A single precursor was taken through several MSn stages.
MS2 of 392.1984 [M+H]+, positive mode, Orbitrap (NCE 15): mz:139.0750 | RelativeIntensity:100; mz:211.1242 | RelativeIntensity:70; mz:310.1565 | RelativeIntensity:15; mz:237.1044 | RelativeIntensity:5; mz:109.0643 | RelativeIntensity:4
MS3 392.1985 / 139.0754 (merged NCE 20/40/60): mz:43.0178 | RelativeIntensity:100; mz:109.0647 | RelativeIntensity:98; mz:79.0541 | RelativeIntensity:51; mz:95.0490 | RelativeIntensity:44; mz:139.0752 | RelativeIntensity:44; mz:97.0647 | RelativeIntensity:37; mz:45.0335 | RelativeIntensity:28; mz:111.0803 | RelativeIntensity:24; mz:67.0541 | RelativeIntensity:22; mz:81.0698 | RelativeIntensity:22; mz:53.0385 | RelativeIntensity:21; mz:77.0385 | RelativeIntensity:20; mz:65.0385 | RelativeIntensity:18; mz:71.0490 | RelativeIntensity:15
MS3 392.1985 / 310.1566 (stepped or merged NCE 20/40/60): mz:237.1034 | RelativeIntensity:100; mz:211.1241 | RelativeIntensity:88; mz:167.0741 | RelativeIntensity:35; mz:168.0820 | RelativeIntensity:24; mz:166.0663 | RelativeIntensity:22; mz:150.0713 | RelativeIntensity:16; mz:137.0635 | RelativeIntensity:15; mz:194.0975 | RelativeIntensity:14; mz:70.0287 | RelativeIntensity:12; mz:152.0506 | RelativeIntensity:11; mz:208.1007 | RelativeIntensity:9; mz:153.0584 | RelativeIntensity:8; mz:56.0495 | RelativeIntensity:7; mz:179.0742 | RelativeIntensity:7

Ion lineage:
C20H27FN3O4+, minus C12H16FN3O2 gives C8H11O2+
C20H27FN3O4+, minus C5H6O gives C15H21FN3O3+
Question: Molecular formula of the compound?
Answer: C20H26FN3O4
Question: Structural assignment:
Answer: COCC(NC(=O)N1CCN(c2ccc(F)c(OC)c2)CC1)c1ccc(C)o1
